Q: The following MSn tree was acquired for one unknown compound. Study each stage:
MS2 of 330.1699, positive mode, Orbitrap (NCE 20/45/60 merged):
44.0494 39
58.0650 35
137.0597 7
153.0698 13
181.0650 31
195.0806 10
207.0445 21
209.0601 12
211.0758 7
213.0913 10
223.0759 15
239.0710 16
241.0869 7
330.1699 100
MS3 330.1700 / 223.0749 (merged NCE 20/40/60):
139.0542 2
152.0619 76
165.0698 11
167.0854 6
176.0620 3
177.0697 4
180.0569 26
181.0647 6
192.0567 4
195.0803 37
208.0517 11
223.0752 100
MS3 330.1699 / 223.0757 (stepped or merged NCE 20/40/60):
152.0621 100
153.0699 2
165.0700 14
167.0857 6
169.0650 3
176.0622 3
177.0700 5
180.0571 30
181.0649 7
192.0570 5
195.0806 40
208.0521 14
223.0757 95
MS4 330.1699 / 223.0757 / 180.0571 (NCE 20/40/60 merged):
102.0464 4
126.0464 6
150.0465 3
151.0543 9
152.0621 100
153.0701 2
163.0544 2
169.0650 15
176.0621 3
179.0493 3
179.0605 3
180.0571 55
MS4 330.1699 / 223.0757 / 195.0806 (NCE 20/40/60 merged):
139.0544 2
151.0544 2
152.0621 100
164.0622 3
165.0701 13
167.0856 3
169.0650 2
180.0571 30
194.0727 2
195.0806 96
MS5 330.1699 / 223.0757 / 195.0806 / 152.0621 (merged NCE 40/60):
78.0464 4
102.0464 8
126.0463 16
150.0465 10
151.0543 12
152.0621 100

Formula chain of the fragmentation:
C19H24NO4+, minus C4H13NO2 gives C15H11O2+, minus C2H3O gives C13H8O+
C19H24NO4+, minus C4H13NO2 gives C15H11O2+, minus CO gives C14H11O+, minus C2H3O gives C12H8+
{"adduct": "[M+H]+", "formula": "C19H23NO4", "smiles": "COC1=CC2C3Cc4ccc(OC)c(O)c4C2(CCN3C)CC1=O", "name": "Sinomenine"}
